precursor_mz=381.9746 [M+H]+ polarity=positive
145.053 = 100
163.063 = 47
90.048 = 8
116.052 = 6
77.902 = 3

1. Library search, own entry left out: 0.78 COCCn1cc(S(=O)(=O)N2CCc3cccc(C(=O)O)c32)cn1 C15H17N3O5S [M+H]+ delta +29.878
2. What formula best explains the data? C15H12BrNO4S
3. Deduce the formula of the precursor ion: C15H13BrNO4S+
4. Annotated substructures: carboxylic acid, aniline nitrogen, sulfonamide, benzene ring, aryl bromide
5. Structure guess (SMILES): O=C(O)c1cccc2c1N(S(=O)(=O)c1ccc(Br)cc1)CC2
6. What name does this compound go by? 1-(4-bromobenzenesulfonyl)-2,3-dihydro-1H-indole-7-carboxylic acid
7. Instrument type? Bruker timsTOF Pro 2
8. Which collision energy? 40 eV
9. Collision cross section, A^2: 247.5
